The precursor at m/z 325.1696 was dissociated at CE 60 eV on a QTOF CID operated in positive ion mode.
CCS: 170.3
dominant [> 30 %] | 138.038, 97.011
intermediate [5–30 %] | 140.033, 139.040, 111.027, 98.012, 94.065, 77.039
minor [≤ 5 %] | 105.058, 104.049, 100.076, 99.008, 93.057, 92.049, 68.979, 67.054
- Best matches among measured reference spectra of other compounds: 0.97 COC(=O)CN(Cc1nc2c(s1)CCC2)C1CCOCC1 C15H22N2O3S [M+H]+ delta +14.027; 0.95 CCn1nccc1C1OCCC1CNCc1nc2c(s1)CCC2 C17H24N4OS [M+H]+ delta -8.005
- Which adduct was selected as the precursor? [M+H]+
- Assigned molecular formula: C15H24N4O2S
- Precursor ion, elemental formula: C15H25N4O2S+
- Can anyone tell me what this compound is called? 2-[({4H,5H,6H-cyclopenta[d][1,3]thiazol-2-yl}methyl)[(4-methylmorpholin-2-yl)methyl]amino]acetamide
- Tentative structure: CN1CCOC(CN(CC(N)=O)Cc2nc3c(s2)CCC3)C1
